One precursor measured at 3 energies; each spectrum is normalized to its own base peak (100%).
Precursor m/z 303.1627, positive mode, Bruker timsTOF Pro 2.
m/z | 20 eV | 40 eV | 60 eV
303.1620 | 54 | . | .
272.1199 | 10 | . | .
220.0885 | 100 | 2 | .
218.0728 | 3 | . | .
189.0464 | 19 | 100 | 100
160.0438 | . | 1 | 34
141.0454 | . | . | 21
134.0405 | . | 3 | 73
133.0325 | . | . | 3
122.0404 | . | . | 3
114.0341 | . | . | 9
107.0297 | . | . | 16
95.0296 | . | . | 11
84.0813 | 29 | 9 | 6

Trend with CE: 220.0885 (C11H11FN3O+) dominant early, 189.0464 (C10H6FN2O+) dominant late.
- Precursor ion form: [M+H]+
- Annotate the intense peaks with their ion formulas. 272.1199 C15H15FN3O+, 220.0885 C11H11FN3O+, 189.0464 C10H6FN2O+, 160.0438 C9H5FN2+, 95.0296 C6H4F+, 84.0813 C5H10N+
- Neutral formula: C16H19FN4O
- Can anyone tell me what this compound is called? 1-(2-fluorophenyl)-N-methyl-N-(piperidin-4-yl)-1H-pyrazole-3-carboxamide
- What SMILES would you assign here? CN(C(=O)c1ccn(-c2ccccc2F)n1)C1CCNCC1
